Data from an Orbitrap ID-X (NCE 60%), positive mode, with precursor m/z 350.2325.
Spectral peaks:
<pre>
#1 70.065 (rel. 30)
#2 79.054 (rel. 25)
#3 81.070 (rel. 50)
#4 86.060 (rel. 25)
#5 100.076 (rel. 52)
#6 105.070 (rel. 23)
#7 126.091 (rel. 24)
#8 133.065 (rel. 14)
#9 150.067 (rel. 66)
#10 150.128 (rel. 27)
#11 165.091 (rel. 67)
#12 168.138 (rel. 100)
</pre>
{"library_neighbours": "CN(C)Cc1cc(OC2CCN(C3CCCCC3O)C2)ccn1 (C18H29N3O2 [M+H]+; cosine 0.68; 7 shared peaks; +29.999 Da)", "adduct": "[M+H]+", "neutral_mass": "349.2253", "formula": "C20H31NO4", "precursor_ion": "C20H32NO4+", "class": "Phenols / Tyrosols and derivatives", "smiles": "COc1ccc(CCOC2CCCCC2N2CCC(O)C2)cc1OC", "name": "Vernakalant"}
